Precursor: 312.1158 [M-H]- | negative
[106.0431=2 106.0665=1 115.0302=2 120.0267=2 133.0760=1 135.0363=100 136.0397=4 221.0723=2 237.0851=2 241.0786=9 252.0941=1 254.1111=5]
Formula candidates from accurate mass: C17H16FN3O2 (+1.3 ppm), C9H17F6N3O2 (+1.9 ppm), C9H23N5O3S2 (-3.7 ppm), C9H21ClFN7S (-6.7 ppm), C13H22ClF2NO3 (-8.1 ppm); 35 CHNOPSFCl formulas within 10 ppm. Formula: C17H16FN3O2. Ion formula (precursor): C17H15FN3O2-. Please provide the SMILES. CNC(=O)COc1cccc(CNc2ccc(F)cc2C#N)c1. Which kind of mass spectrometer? Bruker timsTOF Pro 2. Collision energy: 40 eV. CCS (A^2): 178.9.
